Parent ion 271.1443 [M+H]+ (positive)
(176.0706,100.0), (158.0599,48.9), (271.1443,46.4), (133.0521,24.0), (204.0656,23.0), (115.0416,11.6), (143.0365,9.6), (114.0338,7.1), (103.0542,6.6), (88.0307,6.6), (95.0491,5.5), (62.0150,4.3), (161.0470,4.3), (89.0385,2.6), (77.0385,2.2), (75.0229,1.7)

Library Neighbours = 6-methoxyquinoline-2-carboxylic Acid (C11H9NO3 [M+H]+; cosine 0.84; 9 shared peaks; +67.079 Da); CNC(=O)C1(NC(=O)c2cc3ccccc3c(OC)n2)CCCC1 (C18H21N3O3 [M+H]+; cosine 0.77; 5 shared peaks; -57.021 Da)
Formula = C16H18N2O2
Fragments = 158.0599 C10H8NO+; 143.0365 C9H5NO+; 115.0416 C8H5N+
Rdbe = 9
Groups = amide, methoxy, benzene ring, pyridine, piperidine
Smiles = COc1ccc2nc(C(=O)N3CCCCC3)ccc2c1
Instrument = Orbitrap ID-X, MSn scans merged into one pseudo-MS2
Collision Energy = NCE 20/30/40/60 merged
